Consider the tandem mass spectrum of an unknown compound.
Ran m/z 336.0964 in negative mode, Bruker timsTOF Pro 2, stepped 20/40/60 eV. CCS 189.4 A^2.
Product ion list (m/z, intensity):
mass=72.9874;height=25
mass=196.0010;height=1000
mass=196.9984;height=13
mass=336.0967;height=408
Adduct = [M-H]-
Neutral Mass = 337.1031
Fragments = 196.0010 C7H6N3S2-
Formula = C14H19N5OS2
Rdbe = 8
Groups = tertiary amine, urea, piperidine, thiophene
Smiles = Cc1ccsc1-c1nsc(NC(=O)NC2CCN(C)CC2)n1
